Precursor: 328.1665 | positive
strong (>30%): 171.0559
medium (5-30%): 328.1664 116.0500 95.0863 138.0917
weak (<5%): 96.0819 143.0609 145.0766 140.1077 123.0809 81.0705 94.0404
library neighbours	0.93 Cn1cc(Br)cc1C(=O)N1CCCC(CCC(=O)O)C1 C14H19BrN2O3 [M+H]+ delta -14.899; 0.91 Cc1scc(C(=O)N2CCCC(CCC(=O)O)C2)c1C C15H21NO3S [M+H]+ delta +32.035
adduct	[M+H]+
neutral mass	327.1583
formula	C18H21N3O3
fragments	171.0559 C10H7N2O+, 145.0766 C9H9N2+, 143.0609 C9H7N2+, 140.1077 C8H14NO+, 138.0917 C8H12NO+, 96.0819 C6H10N+, 95.0863 C7H11+
rdbe	10
groups	carboxylic acid, amide, benzene ring, piperidine, imidazole
smiles	O=C(O)CCC1CCCN(C(=O)c2cncn2-c2ccccc2)C1
instrument	Bruker timsTOF Pro 2
collision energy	40 eV
ccs	174.2
